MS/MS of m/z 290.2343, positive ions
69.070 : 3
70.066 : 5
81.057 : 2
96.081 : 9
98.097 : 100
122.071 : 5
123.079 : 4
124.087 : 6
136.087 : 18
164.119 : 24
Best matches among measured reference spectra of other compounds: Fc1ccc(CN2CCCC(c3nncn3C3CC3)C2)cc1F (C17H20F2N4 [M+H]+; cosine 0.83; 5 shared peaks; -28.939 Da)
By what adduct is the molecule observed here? [M+H]+
Formulas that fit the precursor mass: C16H27N5 (+1.3 ppm), C13H28FN5O (-2.6 ppm), C15H32ClN3 (-5.0 ppm), C15H31NO4 (+5.9 ppm)
What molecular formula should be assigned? C16H27N5
Label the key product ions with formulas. 164.119 C9H14N3+; 136.087 C7H10N3+; 98.097 C6H12N+
What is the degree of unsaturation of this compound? 6
What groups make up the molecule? secondary amine, tertiary amine, piperidine
Best-matching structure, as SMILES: C1CC(c2nnc3n2CCC3)CN(CC2CCNCC2)C1
MS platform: Bruker timsTOF Pro 2
Energy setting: 60 eV
CCS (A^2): 167.9
